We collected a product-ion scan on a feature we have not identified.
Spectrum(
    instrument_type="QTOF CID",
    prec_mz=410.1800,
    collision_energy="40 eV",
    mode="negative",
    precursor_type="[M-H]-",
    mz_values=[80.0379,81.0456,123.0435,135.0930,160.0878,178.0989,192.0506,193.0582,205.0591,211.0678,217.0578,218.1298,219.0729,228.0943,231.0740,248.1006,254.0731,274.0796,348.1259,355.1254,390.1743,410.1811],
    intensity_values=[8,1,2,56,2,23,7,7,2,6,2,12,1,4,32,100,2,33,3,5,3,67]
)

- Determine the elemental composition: C22H23F2N5O
- Best-matching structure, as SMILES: CC1CCCc2ncc(C(=O)NC3CCc4nc(-c5ccc(F)cc5F)cn4C3)n21
